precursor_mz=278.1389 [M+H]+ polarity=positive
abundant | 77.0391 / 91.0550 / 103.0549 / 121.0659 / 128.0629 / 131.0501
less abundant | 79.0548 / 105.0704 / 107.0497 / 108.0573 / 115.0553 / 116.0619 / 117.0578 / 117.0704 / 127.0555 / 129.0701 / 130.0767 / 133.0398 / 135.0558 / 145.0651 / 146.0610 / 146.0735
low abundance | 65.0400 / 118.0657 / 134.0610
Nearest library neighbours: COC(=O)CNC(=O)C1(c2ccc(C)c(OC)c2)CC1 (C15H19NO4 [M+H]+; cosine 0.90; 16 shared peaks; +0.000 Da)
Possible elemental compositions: C15H19NO4 (+0.8 ppm), C13H21F2NOS (+1.6 ppm), C12H20FNO5 (-3.3 ppm), C16H15N5 (-4.0 ppm), C13H16FN5O (-8.2 ppm); 15 CHNOPSFCl formulas within 10 ppm
Give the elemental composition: C15H19NO4
Composition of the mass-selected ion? C15H20NO4+
What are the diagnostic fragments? 77.0391 = phenyl
Report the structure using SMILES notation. COc1ccccc1C1(CNC(=O)C(C)C(=O)O)CC1
Instrument: Bruker timsTOF Pro 2
Collision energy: 60 eV
CCS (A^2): 161.3
